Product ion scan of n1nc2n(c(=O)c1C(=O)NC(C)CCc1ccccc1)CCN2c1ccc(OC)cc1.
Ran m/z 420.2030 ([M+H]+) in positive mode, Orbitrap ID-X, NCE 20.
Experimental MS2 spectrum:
<mass_to_charge>288.1092 289.0930 420.2022</mass_to_charge>
<intensity>22 237 999</intensity>
<ion>"C13H14N5O3+" "" "C23H26N5O3+"</ion>
